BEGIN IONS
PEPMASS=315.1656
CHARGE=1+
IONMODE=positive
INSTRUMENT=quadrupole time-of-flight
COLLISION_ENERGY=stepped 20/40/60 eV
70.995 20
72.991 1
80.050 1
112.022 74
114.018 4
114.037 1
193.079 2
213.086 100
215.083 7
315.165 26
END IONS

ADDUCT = [M+H]+
NEUTRAL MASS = 314.1577
FRAGMENTS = 213.086 C10H14FN2S+; 112.022 C5H6NS+
FORMULA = C14H23FN4OS
RDBE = 5
SMILES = CNC(=O)CN(C)CC1CC(F)CN1Cc1csc(C)n1
